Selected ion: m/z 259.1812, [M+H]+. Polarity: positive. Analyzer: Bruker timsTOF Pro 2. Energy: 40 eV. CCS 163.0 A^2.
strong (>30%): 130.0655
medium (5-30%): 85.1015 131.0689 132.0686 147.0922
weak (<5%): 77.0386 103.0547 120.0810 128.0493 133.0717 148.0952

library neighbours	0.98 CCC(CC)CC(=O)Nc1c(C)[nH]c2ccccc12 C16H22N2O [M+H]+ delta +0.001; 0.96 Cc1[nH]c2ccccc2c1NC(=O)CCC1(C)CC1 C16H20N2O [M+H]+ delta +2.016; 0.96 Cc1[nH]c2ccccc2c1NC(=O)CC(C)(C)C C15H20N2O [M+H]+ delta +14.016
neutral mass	258.1732
candidate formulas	C13H23FN2O2 (-1.7 ppm), C16H22N2O (+2.8 ppm), C14H27O2P (-3.7 ppm), C9H19FN8 (+8.7 ppm); 7 CHNOPSFCl formulas within 10 ppm
formula	C16H22N2O
rdbe	7
smiles	Cc1[nH]c2ccccc2c1NC(=O)C(C)C(C)(C)C
